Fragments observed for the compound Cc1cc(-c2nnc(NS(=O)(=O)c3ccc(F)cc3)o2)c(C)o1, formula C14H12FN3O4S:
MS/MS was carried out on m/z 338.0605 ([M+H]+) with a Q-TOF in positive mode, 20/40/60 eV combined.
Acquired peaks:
75.0235 3; 95.0296 30; 110.0603 4; 120.0448 3; 121.0463 5; 123.0431 15; 135.0560 4; 136.0511 3; 136.0635 2; 138.0556 17; 158.9916 13; 164.0461 6; 178.0615 11; 179.0694 100; 338.0610 22
